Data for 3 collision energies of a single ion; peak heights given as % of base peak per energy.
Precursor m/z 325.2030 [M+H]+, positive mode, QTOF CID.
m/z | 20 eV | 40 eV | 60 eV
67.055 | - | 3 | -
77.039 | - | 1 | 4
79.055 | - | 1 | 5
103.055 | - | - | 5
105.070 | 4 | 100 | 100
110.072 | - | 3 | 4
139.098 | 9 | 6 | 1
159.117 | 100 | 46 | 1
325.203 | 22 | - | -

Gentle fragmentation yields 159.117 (C12H15+) as the main ion, while stronger fragmentation makes 105.070 (C8H9+) the main ion.
Q: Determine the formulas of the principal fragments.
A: 159.117 C12H15+, 105.070 C8H9+
Q: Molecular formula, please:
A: C19H24N4O
Q: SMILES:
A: Cc1cccc(C2(C(=O)N3CCC(c4nnc[nH]4)C3)CCCC2)c1
Q: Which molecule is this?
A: 3-{1-[1-(3-methylphenyl)cyclopentanecarbonyl]pyrrolidin-3-yl}-4H-1,2,4-triazole
